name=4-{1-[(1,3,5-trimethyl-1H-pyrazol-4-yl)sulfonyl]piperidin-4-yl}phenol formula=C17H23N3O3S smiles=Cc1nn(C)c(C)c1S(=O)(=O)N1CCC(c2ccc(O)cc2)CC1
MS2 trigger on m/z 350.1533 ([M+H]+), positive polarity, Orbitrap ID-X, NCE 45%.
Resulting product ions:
strong (>30%): 173.0381 [C6H9N2O2S+] 56.0492 [C3H6N+]
medium (5-30%): 178.1228 [C11H16NO+] 176.1072 [C11H14NO+] 156.9953 127.0864 125.0707 111.0914 [C6H11N2+] 110.0836 [C6H10N2+] 109.0758 [C6H9N2+] 84.0805 [C5H10N+] 68.0492 [C4H6N+] 42.0337 [C2H4N+]
weak (<5%): 350.1544 [C17H24N3O3S+] 147.0804 [C10H11O+] 107.0489 [C7H7O+]
